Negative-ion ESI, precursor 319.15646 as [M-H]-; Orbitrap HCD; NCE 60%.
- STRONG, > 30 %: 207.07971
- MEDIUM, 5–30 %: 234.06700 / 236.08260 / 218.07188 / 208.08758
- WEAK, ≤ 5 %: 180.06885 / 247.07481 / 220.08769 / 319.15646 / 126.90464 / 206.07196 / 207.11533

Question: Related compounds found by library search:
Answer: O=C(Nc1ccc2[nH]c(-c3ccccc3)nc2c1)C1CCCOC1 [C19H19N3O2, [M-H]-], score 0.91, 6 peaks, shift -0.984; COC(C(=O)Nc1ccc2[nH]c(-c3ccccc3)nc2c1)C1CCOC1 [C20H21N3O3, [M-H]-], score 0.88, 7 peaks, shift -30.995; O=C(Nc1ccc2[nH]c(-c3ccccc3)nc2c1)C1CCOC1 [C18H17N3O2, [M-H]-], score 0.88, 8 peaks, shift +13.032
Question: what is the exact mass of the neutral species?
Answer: 320.1637
Question: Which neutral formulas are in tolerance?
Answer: C19H20N4O (+0.1 ppm), C14H20F4N4 (+4.1 ppm), C18H24O5 (+4.3 ppm); 15 CHNOPSFCl formulas within 5 ppm
Question: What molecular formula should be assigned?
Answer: C19H20N4O
Question: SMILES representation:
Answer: CN1CCCC1C(=O)Nc1ccc(-c2nc3ccccc3[nH]2)cc1
